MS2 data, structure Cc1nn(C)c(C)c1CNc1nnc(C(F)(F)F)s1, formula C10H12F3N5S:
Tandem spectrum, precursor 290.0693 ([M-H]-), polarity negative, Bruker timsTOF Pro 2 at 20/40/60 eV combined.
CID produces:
[109.002, 15%];[138.971, 20%];[166.977, 54%];[167.985, 100%] [C3HF3N3S-];[290.070, 53%] [C10H11F3N5S-]
Collision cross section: 163.1
